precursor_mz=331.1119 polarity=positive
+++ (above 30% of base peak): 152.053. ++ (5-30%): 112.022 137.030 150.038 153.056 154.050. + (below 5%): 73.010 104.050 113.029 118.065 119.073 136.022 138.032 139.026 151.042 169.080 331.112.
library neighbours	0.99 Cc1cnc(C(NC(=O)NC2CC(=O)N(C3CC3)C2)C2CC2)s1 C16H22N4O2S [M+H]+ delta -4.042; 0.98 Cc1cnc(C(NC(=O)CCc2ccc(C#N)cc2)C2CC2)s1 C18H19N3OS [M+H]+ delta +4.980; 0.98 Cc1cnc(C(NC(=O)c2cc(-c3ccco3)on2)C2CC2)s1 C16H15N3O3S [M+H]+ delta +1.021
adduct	[M+H]+
formula	C17H18N2O3S
precursor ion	C17H19N2O3S+
groups	carboxylic acid, amide, benzene ring, thiazole
smiles	Cc1cnc(C(NC(=O)Cc2ccc(C(=O)O)cc2)C2CC2)s1
name	4-({[cyclopropyl(5-methyl-1,3-thiazol-2-yl)methyl]carbamoyl}methyl)benzoic acid
instrument	Bruker timsTOF Pro 2
collision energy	stepped 20/40/60 eV
ccs	179.4
